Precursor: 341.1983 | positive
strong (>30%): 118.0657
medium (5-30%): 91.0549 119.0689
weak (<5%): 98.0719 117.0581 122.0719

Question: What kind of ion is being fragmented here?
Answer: [M+H]+
Question: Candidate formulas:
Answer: C19H24N4O2 (+3.2 ppm), C11H29ClN8S (-4.2 ppm), C16H28ClF3N2 (+5.0 ppm), C14H24F4N4O (+7.1 ppm), C12H21FN10O (+7.8 ppm); 35 CHNOPSFCl formulas within 10 ppm
Question: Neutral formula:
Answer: C19H24N4O2
Question: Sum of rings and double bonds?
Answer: 10
Question: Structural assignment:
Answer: CC(=O)N1c2ccccc2CC1C(=O)Nc1cc(C)nn1C(C)(C)C
Question: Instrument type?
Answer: Bruker timsTOF Pro 2
Question: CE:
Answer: 60 eV
Question: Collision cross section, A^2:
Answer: 184.7
